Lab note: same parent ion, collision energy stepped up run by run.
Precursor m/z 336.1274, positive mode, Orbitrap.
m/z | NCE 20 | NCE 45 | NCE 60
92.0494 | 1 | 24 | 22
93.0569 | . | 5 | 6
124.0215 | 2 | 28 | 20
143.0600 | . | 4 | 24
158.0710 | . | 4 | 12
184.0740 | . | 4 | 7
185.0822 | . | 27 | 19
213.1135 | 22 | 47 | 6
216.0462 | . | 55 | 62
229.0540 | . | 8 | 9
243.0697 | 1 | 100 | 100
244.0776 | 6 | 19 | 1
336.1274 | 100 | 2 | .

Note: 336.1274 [C18H18N5S+] is the top peak at low CE, replaced by 243.0697 [C12H11N4S+] once the energy is high.
{"adduct": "[M+H]+", "formula": "C18H17N5S", "smiles": "CCn1c(SCc2cccnc2)nnc1-c1c[nH]c2ccccc12"}
